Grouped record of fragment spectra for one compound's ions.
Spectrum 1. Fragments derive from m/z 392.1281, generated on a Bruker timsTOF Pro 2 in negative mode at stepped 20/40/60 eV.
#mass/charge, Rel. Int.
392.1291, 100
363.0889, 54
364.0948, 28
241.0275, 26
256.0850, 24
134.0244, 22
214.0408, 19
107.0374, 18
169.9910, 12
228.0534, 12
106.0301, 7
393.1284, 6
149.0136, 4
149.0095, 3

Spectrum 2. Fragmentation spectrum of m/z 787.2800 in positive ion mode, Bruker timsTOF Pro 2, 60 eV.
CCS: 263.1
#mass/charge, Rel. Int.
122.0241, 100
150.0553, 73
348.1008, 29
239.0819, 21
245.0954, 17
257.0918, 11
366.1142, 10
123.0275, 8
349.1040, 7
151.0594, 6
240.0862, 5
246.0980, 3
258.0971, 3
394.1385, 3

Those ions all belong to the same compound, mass 393.1354 from 392.1281 as [M-H]-, 393.1364 from 787.2800 as [2M+H]+.
{"formula": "C18H23N3O5S", "fragments": "from the [2M+H]+ precursor, 257.0918 C14H13N2O3+; 245.0954 C10H17N2O3S+; 239.0819 C14H11N2O2+; 150.0553 C8H8NO2+; 122.0241 C6H4NO2+", "smiles": "c1(OCC)ccc(NC(=O)c2cccnc2OCC)cc1S(=O)(=O)N(C)C"}
